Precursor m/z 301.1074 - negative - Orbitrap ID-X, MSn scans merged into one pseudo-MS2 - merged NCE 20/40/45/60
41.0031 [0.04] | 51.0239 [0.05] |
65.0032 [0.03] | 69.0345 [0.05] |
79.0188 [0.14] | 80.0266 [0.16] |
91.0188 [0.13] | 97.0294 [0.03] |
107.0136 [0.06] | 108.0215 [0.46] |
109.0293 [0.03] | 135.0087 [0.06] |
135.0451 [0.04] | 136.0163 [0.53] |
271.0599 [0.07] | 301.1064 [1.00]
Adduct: [M-H]-
Formula: C17H18O5
Precursor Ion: C17H17O5-
Class: Phenylpropanoids and polyketides / Alpha-methyldeoxybenzoin flavonoids
Smiles: COc1cc(OC)cc(C(C)C(=O)c2ccc(O)cc2O)c1
